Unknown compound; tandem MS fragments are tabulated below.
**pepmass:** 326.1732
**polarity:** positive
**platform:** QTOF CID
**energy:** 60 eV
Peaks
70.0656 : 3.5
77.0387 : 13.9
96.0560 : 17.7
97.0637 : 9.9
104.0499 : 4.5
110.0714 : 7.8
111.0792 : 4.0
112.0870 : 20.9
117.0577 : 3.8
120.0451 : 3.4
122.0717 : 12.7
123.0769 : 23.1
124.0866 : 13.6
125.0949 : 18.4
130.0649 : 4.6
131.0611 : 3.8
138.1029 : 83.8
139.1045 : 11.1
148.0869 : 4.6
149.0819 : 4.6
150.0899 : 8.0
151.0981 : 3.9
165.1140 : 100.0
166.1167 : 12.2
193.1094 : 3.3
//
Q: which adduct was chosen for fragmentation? [M+H]+
What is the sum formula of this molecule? C16H19N7O
Detected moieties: amide; benzene ring
Report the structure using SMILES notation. CC(C)c1nnc2n1CCN(C(=O)Cn1nnc3ccccc31)C2
